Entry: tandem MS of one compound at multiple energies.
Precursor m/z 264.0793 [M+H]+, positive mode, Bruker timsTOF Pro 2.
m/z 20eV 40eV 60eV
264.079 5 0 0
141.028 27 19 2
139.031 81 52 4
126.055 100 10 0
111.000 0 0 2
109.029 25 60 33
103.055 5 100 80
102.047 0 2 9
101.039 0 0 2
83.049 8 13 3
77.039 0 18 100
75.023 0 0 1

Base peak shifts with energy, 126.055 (C6H8NO2+) first, then 77.039 (C6H5+) at the top of the ramp.
1. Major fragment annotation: 139.031 C8H8Cl+; 126.055 C6H8NO2+; 109.029 C6H5O2+; 103.055 C8H7+; 83.049 C5H7O+; 77.039 C6H5+
2. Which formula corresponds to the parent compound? C14H14ClNO2
3. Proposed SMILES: Cc1occc1C(=O)NC(C)c1cccc(Cl)c1
